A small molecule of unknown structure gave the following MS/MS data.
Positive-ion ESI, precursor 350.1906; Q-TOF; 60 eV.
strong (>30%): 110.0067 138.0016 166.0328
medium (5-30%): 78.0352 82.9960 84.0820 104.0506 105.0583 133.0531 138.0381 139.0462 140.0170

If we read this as [M+H]+, the neutral should be 350.1906 - 1.0073 = 349.1833 Da.
Mass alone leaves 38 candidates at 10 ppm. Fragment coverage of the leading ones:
C18H27N3O2S +2.7 ppm, 100%
C13H28ClN7S +5.1 ppm, 74%
C11H24FN9OS +7.1 ppm, 100%
C13H25F2N7S -7.7 ppm, 70%
Result: C18H27N3O2S (+2.7 ppm, RDBE 7). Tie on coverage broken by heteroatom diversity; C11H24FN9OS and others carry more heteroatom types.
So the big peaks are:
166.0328 C8H8NOS+, loss of C10H20N2O
138.0016 C6H4NOS+, loss of C12H24N2O
110.0067 C5H4NS+, loss of C13H24N2O2
105.0583 C7H7N+, loss of C11H21N2O2S
84.0820 C5H10N+, loss of C13H18N2O2S; tetrahydropyridinium (piperidine type)
The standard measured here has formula C18H27N3O2S and structure CCSc1ccc(C(=O)N2CCCCC2C(=O)NC(C)(C)C)cn1.
